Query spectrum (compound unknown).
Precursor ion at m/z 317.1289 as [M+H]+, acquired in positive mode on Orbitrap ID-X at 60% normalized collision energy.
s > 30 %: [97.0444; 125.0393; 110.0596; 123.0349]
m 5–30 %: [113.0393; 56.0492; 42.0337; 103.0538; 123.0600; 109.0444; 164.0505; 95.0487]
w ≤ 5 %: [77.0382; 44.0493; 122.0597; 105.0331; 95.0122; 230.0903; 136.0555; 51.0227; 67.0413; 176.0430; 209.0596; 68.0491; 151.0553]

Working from [M+H]+: M = 317.1289 - 1.0073 = 316.1216 Da.
The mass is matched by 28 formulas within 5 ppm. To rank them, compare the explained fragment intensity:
C12H18ClFN6O +0.5 ppm, 99%
C11H18FN6O2P +1.1 ppm, 99%
C17H17FN2O3 -2.2 ppm, 98%
C10H14F2N8O2 +2.7 ppm, 97%
Fragment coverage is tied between C17H17FN2O3 and C12H18ClFN6O; the assignment is C17H17FN2O3 (-2.2 ppm, RDBE 10).
Product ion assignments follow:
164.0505 C9H7FNO+, loss of C8H11NO2
125.0393 C7H6FO+, loss of C10H12N2O2
113.0393 C6H6FO+, loss of C11H12N2O2
110.0596 C6H8NO+, loss of C11H10FNO2
109.0444 C7H6F+, loss of C10H12N2O3; fluorobenzyl
97.0444 C6H6F+, loss of C11H12N2O3
95.0487 C6H7O+, loss of C11H11FN2O2
56.0492 C3H6N+, loss of C14H12FNO3
42.0337 C2H4N+, loss of C15H14FNO3
Fragmentation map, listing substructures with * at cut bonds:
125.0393 *COc1ccc(F)cc1
113.0393 *Oc1ccc(F)cc1
110.0596 *Oc1ccnc(C)c1
97.0444 *c1ccc(F)cc1
What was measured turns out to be C(Oc1ccc(F)cc1)C(=O)N1CC(Oc2ccnc(C)c2)C1, i.e. C17H17FN2O3.
